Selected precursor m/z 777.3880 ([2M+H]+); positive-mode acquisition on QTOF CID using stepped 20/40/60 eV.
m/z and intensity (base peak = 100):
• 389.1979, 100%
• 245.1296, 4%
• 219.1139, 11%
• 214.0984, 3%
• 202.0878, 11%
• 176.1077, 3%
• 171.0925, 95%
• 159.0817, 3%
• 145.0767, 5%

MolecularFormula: C23H24N4O2
Structure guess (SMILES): CC(NC(=O)N1CC=C(c2ccc(O)cc2)CC1)c1ccc(-n2cccn2)cc1
Name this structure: 4-(4-hydroxyphenyl)-N-{1-[4-(1H-pyrazol-1-yl)phenyl]ethyl}-1,2,3,6-tetrahydropyridine-1-carboxamide
